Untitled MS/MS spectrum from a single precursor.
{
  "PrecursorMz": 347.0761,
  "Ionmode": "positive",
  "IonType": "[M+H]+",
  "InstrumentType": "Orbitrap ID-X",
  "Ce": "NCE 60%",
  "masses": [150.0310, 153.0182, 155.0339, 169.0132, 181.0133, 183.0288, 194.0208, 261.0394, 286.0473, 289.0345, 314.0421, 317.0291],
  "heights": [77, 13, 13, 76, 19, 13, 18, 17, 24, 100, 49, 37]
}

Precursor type [M+H]+; M(neutral) = 347.0761 - 1.0073 = 346.0688 Da.
Q: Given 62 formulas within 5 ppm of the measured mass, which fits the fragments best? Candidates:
C17H14O8 -0.1 ppm, 100%
C15H16F2O5S +0.5 ppm, 100%
C13H18F4O2S2 +1.1 ppm, 100%
C10H14N6O6S -2.1 ppm, 100%
Coverage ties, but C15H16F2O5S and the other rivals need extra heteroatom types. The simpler C17H14O8 is right (-0.1 ppm; RDBE 11).
My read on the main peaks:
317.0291 C15H9O8+, loss of C2H6
314.0421 C16H10O7+, loss of CH5O
289.0345 C14H9O7+, loss of C3H6O
286.0473 C15H10O6+, loss of C2H5O2
150.0310 C8H6O3+, loss of C9H9O5
Putative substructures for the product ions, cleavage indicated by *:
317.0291 *Oc1c(O)ccc(O)c1-c1cc(=O)c2c(O)cc(O)c(O*)c2o1
286.0473 *c1c(O)ccc(O)c1-c1cc(=O)c2c(O)cc(O)c(*)c2o1
Pretty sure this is Ganhuangenin, C17H14O8, SMILES COc1c(O)ccc(O)c1-c1cc(=O)c2c(O)cc(O)c(OC)c2o1.
Assign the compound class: Phenylpropanoids and polyketides / Flavonoids
Which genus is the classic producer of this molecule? Scutellaria
